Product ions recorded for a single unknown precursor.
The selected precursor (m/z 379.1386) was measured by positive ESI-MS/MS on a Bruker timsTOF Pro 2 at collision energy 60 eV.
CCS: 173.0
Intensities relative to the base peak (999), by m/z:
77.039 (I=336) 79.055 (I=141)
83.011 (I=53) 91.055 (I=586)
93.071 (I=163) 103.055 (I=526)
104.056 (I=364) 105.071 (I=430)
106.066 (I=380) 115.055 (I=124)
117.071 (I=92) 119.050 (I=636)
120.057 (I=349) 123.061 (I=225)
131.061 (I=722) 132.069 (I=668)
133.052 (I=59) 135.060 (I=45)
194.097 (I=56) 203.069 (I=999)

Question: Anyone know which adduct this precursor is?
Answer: [M+H]+
Question: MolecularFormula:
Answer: C18H17F3N4O2
Question: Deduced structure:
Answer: O=C(Cn1nnc2ccccc21)NCc1ccc(COCC(F)(F)F)cc1
Question: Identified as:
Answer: 2-(1H-1,2,3-benzotriazol-1-yl)-N-({4-[(2,2,2-trifluoroethoxy)methyl]phenyl}methyl)acetamide
